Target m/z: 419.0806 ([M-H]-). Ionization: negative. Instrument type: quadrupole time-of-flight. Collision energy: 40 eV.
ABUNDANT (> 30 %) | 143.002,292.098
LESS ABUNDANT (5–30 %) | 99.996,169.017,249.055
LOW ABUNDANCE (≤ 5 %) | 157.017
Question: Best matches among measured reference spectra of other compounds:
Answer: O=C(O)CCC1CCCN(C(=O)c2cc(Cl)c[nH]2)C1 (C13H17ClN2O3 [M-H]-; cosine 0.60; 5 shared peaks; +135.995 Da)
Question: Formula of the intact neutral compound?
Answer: C18H18Cl2N6O2
Question: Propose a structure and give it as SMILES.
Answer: Cn1cc(C2CN(C(=O)c3cc(Cl)c[nH]3)CCN2C(=O)c2cc(Cl)c[nH]2)cn1
